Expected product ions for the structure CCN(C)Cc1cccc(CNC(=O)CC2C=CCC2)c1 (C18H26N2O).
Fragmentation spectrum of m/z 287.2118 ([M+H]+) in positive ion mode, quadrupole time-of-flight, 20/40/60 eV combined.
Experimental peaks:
Mass	Relative (%)
77.039	9.4
79.055	10.9
81.070	19.6
103.055	7.1
105.070	68.0
129.070	11.4
228.139	5.6
287.213	100.0
Collision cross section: 168.4
